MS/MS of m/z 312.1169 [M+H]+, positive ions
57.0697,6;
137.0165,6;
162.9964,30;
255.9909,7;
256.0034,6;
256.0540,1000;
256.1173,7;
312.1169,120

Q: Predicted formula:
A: C17H17N3OS
Q: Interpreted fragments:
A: 256.0540 C13H10N3OS+
Q: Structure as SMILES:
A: CCC(C)c1ccccc1NC(=O)c1ccc2nsnc2c1
Q: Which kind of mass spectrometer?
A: Orbitrap ID-X
Q: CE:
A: 20% (normalized)
